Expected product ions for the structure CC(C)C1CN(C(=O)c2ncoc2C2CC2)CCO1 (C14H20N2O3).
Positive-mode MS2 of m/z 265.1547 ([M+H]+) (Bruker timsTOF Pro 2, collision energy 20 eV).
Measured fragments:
[80.0504, 2%] (C5H6N+)
[108.0453, 16%] (C6H6NO+)
[112.1128, 23%] (C7H14N+)
[135.0560, 2%] (C7H7N2O+)
[136.0398, 100%] (C7H6NO2+)
[154.0505, 2%]
[179.0821, 96%] (C9H11N2O2+)
[180.0696, 33%] (C12H8N2+)
[197.0926, 23%] (C9H13N2O3+)
[209.0931, 27%] (C10H13N2O3+)
[237.1243, 2%] (C12H17N2O3+)
[265.1553, 81%] (C14H21N2O3+)
